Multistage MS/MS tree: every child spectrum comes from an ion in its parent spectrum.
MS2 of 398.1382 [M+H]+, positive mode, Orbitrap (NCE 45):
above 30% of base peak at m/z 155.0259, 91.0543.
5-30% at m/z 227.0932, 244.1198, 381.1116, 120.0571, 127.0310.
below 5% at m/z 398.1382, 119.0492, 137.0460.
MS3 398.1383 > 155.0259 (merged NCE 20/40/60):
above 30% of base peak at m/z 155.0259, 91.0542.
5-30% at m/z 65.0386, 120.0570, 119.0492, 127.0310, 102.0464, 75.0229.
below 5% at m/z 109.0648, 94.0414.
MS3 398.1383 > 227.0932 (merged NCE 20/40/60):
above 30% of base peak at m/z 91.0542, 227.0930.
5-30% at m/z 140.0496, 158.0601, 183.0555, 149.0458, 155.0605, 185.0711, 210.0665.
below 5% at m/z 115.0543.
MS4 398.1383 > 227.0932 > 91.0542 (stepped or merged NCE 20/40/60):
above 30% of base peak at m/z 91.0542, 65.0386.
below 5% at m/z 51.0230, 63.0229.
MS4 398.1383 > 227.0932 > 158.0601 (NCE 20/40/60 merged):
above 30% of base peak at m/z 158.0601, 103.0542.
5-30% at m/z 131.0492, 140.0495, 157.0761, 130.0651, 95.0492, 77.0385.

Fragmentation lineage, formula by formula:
C20H21ClN5O2+ -(C12H13N5O)-> C8H8ClO+
C20H21ClN5O2+ -(C8H10ClNO)-> C12H11N4O+ -(C5H4N4O)-> C7H7+
Give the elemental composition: C20H20ClN5O2
Which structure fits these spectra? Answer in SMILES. Clc1cc(CCNc2ncc(C(N)=O)c(NCc3ccccc3)n2)ccc1O
